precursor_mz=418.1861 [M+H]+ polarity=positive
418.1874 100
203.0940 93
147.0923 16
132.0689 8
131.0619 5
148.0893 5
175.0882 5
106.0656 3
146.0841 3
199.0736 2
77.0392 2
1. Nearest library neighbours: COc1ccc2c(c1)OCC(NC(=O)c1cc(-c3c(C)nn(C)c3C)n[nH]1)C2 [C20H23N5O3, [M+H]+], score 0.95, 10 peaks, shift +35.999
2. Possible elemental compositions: C23H31NO2S2 (-1.9 ppm), C21H22F3N5O (+2.8 ppm), C23H28FNO3S (+3.4 ppm), C20H33Cl2N3S (+3.8 ppm), C21H28ClN5S (+8.2 ppm); 117 CHNOPSFCl formulas within 10 ppm
3. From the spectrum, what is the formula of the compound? C21H22F3N5O
4. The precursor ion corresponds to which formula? C21H23F3N5O+
5. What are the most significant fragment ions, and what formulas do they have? 203.0940 C10H11N4O+
6. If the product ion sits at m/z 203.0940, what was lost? C11H12F3N
7. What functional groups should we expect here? amide, benzene ring, pyrazole, trifluoromethyl
8. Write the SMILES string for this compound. c1cc(C2CC(NC(=O)c3cc(-c4c(C)nn(C)c4C)n[nH]3)C2)ccc1C(F)(F)F
9. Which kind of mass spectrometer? Bruker timsTOF Pro 2
10. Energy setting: stepped 20/40/60 eV
11. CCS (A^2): 214.8
